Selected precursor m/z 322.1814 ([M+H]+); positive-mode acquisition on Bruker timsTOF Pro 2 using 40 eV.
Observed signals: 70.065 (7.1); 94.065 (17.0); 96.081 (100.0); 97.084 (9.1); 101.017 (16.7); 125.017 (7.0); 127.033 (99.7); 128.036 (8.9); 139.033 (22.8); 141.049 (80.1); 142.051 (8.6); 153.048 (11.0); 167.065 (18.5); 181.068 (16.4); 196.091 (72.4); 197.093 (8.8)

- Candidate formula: C14H23N7S
- Elucidated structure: CCCCn1nnnc1CN1CCN(c2nccs2)C(C)C1
- Compound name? 4-[(1-butyl-1H-1,2,3,4-tetrazol-5-yl)methyl]-2-methyl-1-(1,3-thiazol-2-yl)piperazine
